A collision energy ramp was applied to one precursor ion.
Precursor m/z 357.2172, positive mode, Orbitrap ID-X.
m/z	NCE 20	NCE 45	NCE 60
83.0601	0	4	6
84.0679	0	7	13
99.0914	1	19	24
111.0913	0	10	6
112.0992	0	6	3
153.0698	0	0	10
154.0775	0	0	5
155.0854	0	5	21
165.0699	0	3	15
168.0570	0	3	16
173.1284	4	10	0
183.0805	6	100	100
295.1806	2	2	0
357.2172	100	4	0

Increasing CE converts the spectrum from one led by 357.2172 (C21H29N2O3+) to one led by 183.0805 (C13H11O+).
Adduct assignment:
[M+H]+
Product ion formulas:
183.0805 C13H11O+; 168.0570 C12H8O+; 165.0699 C13H9+; 155.0854 C12H11+; 153.0698 C12H9+; 99.0914 C5H11N2+; 84.0679 C4H8N2+
Q: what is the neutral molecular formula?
C21H28N2O3
What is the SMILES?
c1(CN2CCN(CCOCCO)CC2)cccc(Oc2ccccc2)c1
